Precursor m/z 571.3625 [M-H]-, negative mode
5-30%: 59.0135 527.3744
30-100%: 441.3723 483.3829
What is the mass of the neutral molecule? 572.3713. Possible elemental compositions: C24H54Cl2N8O3 (+0.3 ppm), C32H51F3O5 (+1.6 ppm), C28H56ClF2N2O3P (+2.2 ppm), C34H52O7 (-2.7 ppm), C33H52F4OS (+4.0 ppm); 89 CHNOPSFCl formulas within 5 ppm. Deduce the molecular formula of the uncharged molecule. C34H52O7. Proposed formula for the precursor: C34H51O7-. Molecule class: Lipids and lipid-like molecules > Prenol lipids > Triterpenoids. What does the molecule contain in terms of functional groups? carboxylic acid, ester, alcohol, steroid-type tetracycle. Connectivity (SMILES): C=C(CCC(C)C1CCC2(C)C3=C(CC(O)C12C)C1(C)CCC(OC(=O)CC(=O)O)C(C)(C)C1CC3)C(C)C(=O)O. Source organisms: Piptoporus betulinus. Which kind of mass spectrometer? Orbitrap ID-X. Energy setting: NCE 30.
